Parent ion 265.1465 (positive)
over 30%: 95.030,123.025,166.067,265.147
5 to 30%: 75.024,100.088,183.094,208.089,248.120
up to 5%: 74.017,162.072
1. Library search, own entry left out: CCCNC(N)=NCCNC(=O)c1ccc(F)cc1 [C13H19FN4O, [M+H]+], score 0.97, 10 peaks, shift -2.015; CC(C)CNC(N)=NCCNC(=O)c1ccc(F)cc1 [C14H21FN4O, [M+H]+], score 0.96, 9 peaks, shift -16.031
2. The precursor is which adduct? [M+H]+
3. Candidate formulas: C15H21ClN2 (-0.4 ppm), C13H17FN4O (+2.2 ppm), C13H20N4S (-6.2 ppm), C14H26Cl2 (-7.3 ppm); 13 CHNOPSFCl formulas within 10 ppm
4. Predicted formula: C13H17FN4O
5. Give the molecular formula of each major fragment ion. 248.120 C13H15FN3O+, 166.067 C9H9FNO+, 123.025 C7H4FO+, 100.088 C4H10N3+, 95.030 C6H4F+
6. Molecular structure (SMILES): C=CCNC(N)=NCCNC(=O)c1ccc(F)cc1
7. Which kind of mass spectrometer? Bruker timsTOF Pro 2
8. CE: stepped 20/40/60 eV
9. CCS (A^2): 164.4
